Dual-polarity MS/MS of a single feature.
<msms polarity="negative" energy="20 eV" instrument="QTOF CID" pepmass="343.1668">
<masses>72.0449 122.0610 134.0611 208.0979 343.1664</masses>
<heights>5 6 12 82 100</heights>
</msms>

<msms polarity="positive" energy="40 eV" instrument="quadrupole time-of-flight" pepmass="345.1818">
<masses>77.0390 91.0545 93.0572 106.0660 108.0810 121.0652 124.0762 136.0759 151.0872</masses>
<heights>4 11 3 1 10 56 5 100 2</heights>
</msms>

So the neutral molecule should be 344.1741 from 343.1668 as [M-H]-; 344.1745 from 345.1818 as [M+H]+.
{"formula": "C19H24N2O4", "fragments": "from the [M+H]+ precursor, 136.0759 C8H10NO+, 124.0762 C7H10NO+, 121.0652 C8H9O+, 108.0810 C7H10N+, 91.0545 C7H7+", "smiles": "COc1cccc(COC(C)C(=O)NCc2c(C)cc(C)[nH]c2=O)c1", "name": "N-[(4,6-dimethyl-2-oxo-1,2-dihydropyridin-3-yl)methyl]-2-[(3-methoxyphenyl)methoxy]propanamide"}
